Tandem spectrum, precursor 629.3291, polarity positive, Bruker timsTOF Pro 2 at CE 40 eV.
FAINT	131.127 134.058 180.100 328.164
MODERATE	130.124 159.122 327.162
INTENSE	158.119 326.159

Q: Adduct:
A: [2M+Na]+
Q: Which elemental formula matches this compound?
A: C15H21N5O2
Q: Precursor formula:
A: C30H42N10NaO4+
Q: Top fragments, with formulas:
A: 326.159 C15H21N5NaO2+, 180.100 C8H15NNaO2+, 158.119 C8H16NO2+, 130.124 C7H16NO+
Q: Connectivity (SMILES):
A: CCOC(=O)C(C)(C)N(C)Cc1nnnn1-c1ccccc1
